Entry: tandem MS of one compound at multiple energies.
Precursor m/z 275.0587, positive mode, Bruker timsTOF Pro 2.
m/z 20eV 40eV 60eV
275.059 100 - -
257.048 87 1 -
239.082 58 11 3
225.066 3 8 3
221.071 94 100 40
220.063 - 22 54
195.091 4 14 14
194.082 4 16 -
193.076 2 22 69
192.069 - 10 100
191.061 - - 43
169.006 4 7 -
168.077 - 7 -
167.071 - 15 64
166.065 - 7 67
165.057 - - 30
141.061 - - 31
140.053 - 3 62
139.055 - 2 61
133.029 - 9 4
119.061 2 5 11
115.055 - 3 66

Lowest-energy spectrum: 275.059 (C14H12ClN2O2+) on top. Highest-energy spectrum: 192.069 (C13H8N2+) on top.
adduct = [M+H]+
formula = C14H11ClN2O2
smiles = CC(=Cc1cccc(C(=O)O)c1Cl)c1cnccn1
